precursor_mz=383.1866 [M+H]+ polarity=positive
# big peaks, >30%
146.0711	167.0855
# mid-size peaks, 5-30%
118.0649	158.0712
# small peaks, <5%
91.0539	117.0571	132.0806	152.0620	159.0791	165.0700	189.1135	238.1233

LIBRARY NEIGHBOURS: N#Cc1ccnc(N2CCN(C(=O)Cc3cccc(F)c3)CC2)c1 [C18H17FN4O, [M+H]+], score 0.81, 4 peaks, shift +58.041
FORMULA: C24H22N4O
SMILES: O=C(NCCn1cc(-c2cccnc2)cn1)C(c1ccccc1)c1ccccc1
INSTRUMENT: Orbitrap ID-X
COLLISION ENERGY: 60% (normalized)
